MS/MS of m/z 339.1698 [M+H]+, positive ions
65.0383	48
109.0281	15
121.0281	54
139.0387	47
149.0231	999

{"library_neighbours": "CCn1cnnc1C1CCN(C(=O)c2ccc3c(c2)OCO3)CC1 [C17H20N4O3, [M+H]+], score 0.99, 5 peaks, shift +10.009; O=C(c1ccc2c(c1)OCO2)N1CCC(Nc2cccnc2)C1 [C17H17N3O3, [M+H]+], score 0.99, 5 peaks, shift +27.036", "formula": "C20H22N2O3", "fragments": "149.0231 C8H5O3+; 121.0281 C7H5O2+; 65.0383 C5H5+", "smiles": "c1(C)cccc(C)c1N1CCN(C(=O)c2ccc3c(c2)OCO3)CC1", "instrument": "Orbitrap ID-X", "collision_energy": "NCE 60"}
